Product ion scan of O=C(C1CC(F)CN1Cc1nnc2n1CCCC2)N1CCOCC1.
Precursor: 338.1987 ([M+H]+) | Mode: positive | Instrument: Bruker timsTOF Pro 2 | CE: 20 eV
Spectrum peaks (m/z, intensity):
mass = [100.076, 136.088, 203.130, 215.120, 223.136, 251.131, 338.199]
int = [0.023, 0.024, 0.133, 0.102, 1.000, 0.412, 0.435]
ion = ["C5H10NO+", "", "", "C10H16FN2O2+", "C11H16FN4+", "C12H16FN4O+", "C16H25FN5O2+"]
